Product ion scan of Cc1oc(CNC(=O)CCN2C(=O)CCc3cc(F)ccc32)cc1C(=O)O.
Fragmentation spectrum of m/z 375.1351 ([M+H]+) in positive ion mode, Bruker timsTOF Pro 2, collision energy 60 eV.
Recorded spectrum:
Dominant, > 30 %: 121.0293 139.0397 150.0722 166.0675
Intermediate, 5–30 %: 79.0184 93.0345 124.0559 130.0660 135.0486 148.0560 178.0671
Minor, ≤ 5 %: 103.0548
